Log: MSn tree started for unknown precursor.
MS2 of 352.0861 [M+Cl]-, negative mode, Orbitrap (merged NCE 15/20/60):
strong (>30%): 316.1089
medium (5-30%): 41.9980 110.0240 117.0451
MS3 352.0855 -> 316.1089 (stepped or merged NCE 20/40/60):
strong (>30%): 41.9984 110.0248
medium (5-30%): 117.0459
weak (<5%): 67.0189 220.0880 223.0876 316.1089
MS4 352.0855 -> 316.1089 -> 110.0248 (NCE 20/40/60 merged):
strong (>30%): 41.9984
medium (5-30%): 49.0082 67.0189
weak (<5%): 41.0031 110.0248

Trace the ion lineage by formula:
C19H15ClN3O2- -(ClH)-> C19H14N3O2- -(C14H10N2)-> C5H4NO2-
{"formula": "C19H15N3O2", "smiles": "O=C(NC(c1ccccc1)c1nc2ccccc2[nH]1)c1ccco1"}
